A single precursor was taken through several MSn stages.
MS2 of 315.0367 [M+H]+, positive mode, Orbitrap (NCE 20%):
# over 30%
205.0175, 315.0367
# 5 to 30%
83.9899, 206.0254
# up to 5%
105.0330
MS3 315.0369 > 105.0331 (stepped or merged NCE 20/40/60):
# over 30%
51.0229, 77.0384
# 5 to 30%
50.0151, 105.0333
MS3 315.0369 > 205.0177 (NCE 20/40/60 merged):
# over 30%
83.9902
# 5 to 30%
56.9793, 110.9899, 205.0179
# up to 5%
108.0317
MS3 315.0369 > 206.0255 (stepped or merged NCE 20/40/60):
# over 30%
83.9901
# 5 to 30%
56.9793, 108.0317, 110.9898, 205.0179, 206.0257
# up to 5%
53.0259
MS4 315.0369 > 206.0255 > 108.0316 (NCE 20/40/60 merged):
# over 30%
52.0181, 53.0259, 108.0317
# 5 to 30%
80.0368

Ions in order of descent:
C14H11N4OS2+ -(C6H6S)-> C8H5N4OS+
C14H11N4OS2+ -(C6H5S)-> C8H6N4OS+
{"formula": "C14H10N4OS2", "smiles": "c1ccc(SCc2nnc3sc(-c4ccco4)nn23)cc1"}
